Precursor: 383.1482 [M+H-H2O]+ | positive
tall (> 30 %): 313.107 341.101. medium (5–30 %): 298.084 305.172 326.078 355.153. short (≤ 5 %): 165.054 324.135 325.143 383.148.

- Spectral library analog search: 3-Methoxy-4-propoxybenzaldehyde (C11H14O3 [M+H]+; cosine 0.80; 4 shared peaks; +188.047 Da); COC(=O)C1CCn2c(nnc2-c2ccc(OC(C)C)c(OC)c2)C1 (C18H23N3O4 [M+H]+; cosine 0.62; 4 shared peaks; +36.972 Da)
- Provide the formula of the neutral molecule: C22H24O7
- Which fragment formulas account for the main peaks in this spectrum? 355.153 C21H23O5+; 341.101 C19H17O6+; 326.078 C18H14O6+; 313.107 C18H17O5+; 298.084 C17H14O5+
- What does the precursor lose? CO (carbon monoxide) to 355.153
- Chemotaxonomic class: Phenylpropanoids and polyketides > Tannins
- Functional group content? ketone, alcohol, methoxy, benzene ring
- What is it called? Heteroclitin G
- Structure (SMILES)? COC1=C(OC)C(=O)C23C(=C1)CC(C)C2(C)C(O)c1cc2c(c(OC)c13)OCO2
- Best-documented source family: Schisandraceae
- Which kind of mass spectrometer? Orbitrap ID-X
- Which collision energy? NCE 20
